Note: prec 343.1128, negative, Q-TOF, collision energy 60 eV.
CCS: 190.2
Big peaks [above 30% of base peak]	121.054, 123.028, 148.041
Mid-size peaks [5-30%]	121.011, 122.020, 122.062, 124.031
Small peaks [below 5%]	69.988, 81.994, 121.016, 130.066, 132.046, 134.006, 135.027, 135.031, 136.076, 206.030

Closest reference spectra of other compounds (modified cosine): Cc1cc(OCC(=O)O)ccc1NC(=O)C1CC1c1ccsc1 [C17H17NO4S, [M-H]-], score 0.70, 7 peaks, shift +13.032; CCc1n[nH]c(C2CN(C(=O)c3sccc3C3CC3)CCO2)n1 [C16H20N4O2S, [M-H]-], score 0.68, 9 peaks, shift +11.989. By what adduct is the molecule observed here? [M-H]-. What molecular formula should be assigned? C18H20N2O3S. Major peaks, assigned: 148.041 C8H6NO2-; 123.028 C7H7S-; 121.054 C7H7NO-. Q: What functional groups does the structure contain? amide; methoxy; benzene ring; thiophene. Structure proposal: COc1ccc(C)cc1NC(=O)CNC(=O)c1cc2c(s1)CCC2.
